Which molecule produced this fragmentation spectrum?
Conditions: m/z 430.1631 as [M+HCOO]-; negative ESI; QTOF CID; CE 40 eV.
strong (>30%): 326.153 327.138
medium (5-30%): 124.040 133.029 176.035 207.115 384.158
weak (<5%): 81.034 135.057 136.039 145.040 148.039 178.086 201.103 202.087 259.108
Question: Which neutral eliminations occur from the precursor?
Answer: CH2O2 (formic acid from the adduct) to 384.158
Question: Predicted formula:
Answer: C20H23N3O5
Question: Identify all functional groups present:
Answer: amide, benzene ring, piperidine, furan
Question: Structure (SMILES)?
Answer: Cc1occc1C(=O)NC1CCN(C(=O)c2ccccc2OCC(N)=O)CC1
